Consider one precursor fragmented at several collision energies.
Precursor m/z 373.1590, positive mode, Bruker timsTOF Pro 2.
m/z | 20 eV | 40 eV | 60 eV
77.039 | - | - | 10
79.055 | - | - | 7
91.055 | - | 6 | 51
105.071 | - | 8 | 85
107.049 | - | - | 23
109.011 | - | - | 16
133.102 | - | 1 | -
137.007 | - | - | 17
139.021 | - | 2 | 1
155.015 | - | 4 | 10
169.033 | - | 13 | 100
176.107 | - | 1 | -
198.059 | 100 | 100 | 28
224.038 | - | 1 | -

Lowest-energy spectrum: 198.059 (C9H12NO2S+) on top. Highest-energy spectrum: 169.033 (C8H9O2S+) on top.
Question: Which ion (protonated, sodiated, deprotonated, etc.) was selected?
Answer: [M+H]+
Question: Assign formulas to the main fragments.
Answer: 198.059 C9H12NO2S+; 169.033 C8H9O2S+; 155.015 C7H7O2S+; 137.007 C7H5OS+; 109.011 C6H5S+; 105.071 C8H9+; 91.055 C7H7+; 77.039 C6H5+
Question: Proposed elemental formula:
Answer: C20H24N2O3S
Question: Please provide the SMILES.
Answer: Cc1ccccc1CC(C)NC(=O)N1CCS(=O)(=O)c2ccccc2C1
Question: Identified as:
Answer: N-[1-(2-methylphenyl)propan-2-yl]-1,1-dioxo-2,3,4,5-tetrahydro-1lambda6,4-benzothiazepine-4-carboxamide
